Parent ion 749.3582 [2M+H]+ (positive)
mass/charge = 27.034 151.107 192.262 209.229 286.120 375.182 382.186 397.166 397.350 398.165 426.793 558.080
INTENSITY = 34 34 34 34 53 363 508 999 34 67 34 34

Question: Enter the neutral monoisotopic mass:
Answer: 374.1743
Question: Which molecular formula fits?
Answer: C22H22N4O2
Question: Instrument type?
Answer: Bruker timsTOF Pro 2
Question: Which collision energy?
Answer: 40 eV
Question: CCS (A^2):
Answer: 268.5
